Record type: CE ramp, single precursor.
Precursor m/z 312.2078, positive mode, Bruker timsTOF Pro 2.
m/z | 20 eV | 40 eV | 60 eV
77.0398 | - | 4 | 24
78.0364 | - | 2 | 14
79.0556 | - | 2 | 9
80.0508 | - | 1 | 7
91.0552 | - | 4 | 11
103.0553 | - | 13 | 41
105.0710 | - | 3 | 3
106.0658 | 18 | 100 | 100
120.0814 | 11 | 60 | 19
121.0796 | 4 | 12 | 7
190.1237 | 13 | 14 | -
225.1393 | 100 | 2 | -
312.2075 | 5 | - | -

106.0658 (C7H8N+) becomes the base peak at high energy, while 225.1393 (C15H17N2+) holds that role at low energy.
Question: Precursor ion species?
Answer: [M+H]+
Question: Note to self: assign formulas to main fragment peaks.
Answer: 225.1393 C15H17N2+; 190.1237 C12H16NO+; 120.0814 C8H10N+; 106.0658 C7H8N+; 103.0553 C8H7+; 91.0552 C7H7+; 78.0364 C5H4N+; 77.0398 C6H5+
Question: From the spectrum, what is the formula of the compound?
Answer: C19H25N3O
Question: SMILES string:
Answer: CC(NCC(c1ccccc1)N1CCOCC1)c1ccncc1
Question: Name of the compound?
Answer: [2-(morpholin-4-yl)-2-phenylethyl][1-(pyridin-4-yl)ethyl]amine
